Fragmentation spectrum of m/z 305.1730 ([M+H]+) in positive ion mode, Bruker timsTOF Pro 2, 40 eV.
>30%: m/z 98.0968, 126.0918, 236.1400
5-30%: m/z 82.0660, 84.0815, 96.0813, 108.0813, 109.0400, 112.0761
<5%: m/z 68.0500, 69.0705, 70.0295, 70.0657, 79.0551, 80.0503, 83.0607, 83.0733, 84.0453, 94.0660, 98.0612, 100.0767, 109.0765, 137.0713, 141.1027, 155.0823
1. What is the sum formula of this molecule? C14H20N6O2
2. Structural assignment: CC1CN(CCn2cncn2)CC(c2nc(C3CC3)no2)O1
3. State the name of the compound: (2R,6R)-2-(3-cyclopropyl-1,2,4-oxadiazol-5-yl)-6-methyl-4-[2-(1H-1,2,4-triazol-1-yl)ethyl]morpholine
